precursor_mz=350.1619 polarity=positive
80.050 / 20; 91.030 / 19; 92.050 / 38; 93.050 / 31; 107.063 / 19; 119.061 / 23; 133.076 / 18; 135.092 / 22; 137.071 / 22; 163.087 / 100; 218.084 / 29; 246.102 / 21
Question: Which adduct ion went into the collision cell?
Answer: [M+H]+
Question: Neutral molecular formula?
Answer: C19H19N5O2
Question: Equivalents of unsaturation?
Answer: 13
Question: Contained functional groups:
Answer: amide; benzene ring; pyridine; morpholine; pyrazole
Question: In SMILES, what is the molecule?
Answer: O=C(Nc1c[nH]nc1-c1ccccc1)c1cc(N2CCOCC2)ccn1
Question: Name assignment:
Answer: 4-(morpholin-4-yl)-N-(3-phenyl-1H-pyrazol-4-yl)pyridine-2-carboxamide
Question: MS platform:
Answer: Bruker timsTOF Pro 2
Question: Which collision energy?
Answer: 60 eV
Question: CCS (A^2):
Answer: 183.3
